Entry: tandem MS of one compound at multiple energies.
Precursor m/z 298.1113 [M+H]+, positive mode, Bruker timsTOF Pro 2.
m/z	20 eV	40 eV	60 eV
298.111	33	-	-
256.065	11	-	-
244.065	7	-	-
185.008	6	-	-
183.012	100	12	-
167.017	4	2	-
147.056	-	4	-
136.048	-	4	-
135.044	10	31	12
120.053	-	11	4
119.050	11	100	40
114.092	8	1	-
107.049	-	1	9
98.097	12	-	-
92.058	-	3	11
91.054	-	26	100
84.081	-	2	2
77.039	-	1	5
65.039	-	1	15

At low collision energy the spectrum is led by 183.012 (C8H7O3S+); at high energy, 91.054 (C7H7+) takes over.
Fragments: 256.065 C11H14NO4S+; 183.012 C8H7O3S+; 119.050 C8H7O+; 98.097 C6H12N+; 91.054 C7H7+; 65.039 C5H5+
Formula: C14H19NO4S
Smiles: CCC1CN(S(=O)(=O)c2ccc3c(c2)CCO3)CCO1
